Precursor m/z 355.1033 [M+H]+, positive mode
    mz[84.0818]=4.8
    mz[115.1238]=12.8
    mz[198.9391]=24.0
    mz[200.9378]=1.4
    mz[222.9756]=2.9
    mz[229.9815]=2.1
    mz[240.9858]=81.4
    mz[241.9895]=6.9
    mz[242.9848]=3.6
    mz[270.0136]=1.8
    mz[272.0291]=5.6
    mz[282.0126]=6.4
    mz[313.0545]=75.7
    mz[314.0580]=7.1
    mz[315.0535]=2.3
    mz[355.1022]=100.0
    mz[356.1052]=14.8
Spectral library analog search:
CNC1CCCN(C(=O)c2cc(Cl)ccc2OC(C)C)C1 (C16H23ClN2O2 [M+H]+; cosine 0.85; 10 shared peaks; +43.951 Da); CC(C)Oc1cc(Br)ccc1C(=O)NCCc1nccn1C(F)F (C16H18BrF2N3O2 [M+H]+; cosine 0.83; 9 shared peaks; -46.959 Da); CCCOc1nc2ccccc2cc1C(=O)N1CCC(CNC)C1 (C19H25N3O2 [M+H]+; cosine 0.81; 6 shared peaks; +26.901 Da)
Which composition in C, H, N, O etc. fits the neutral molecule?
C16H23BrN2O2
Which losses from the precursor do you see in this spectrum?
C3H6 (propene) to 313.0545
Any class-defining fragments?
84.0818 = tetrahydropyridinium (piperidine type)
Give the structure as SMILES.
CNC1CCN(C(=O)c2ccc(Br)cc2OC(C)C)CC1
Which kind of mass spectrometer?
Bruker timsTOF Pro 2
Energy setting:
20 eV
CCS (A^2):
175.0
